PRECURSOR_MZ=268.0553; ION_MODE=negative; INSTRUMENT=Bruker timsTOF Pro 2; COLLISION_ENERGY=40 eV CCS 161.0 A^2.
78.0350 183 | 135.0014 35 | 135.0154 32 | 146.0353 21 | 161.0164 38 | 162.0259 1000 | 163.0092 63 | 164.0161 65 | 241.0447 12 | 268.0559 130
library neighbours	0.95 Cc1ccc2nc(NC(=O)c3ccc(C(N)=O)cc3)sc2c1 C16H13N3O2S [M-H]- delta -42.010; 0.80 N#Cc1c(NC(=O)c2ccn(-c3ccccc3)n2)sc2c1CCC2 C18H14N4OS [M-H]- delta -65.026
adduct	[M-H]-
candidate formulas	C14H11N3OS (+1.1 ppm), C11H9F2N3O3 (+5.1 ppm), C16H9F2NO (-9.8 ppm); 31 CHNOPSFCl formulas within 10 ppm
formula	C14H11N3OS
fragments	162.0259 C8H6N2S-, 161.0164 C8H5N2S-, 135.0154 C7H5NS-, 78.0350 C5H4N-
groups	amide; benzene ring; pyridine; thiazole
smiles	Cc1ccc2nc(NC(=O)c3ccncc3)sc2c1
